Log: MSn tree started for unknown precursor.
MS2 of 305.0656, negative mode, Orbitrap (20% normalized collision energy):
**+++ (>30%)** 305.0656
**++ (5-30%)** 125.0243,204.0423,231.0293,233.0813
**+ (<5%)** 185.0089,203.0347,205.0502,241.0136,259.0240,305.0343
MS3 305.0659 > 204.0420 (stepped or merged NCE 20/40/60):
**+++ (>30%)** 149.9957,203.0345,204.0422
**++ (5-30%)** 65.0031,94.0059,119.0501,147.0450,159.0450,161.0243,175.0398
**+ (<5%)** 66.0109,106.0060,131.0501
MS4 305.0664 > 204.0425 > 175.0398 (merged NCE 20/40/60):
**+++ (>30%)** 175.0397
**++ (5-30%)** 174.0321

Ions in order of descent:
C15H13O7- -(C4H5O3)-> C11H8O4- -(CHO)-> C10H7O3-
adduct	[M-H]-
formula	C15H14O7
smiles	CCOC(=O)c1ccc(CC(=O)c2ccc(O)c(O)c2O)o1
